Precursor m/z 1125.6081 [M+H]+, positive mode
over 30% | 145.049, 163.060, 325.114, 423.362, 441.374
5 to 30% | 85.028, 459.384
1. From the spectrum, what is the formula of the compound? C54H92O24
2. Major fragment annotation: 325.114 C12H21O10+; 163.060 C6H11O5+; 145.049 C6H9O4+; 85.028 C4H5O2+
3. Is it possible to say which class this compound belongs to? Lipids and lipid-like molecules > Steroids and steroid derivatives > Steroidal glycosides
4. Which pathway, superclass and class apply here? Terpenoids; Triterpenoids; Cucurbitane triterpenoids
5. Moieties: alcohol; glycoside; steroid-type tetracycle
6. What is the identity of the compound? Mogroside IV-A
7. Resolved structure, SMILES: CC(CCC(OC1OC(COC2OC(CO)C(O)C(O)C2O)C(O)C(O)C1O)C(C)(C)O)C1CCC2(C)C3CC=C4C(CCC(OC5OC(COC6OC(CO)C(O)C(O)C6O)C(O)C(O)C5O)C4(C)C)C3(C)C(O)CC12C
8. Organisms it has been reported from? Siraitia grosvenorii
9. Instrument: Orbitrap ID-X
10. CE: NCE 15%
